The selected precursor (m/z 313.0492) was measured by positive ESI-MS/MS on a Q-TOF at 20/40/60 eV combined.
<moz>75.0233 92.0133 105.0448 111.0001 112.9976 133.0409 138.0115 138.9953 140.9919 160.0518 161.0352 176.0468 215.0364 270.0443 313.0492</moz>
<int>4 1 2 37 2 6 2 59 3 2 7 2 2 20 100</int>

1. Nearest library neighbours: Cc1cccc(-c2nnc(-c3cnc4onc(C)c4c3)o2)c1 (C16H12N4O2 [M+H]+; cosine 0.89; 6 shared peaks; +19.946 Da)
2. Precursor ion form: [M+H]+
3. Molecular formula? C15H9ClN4O2
4. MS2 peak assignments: 111.0001 C6H4Cl+, 75.0233 C6H3+
5. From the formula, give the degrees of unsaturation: 13
6. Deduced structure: o1nc(C)c2cc(-c3nnc(-c4ccccc4Cl)o3)cnc12
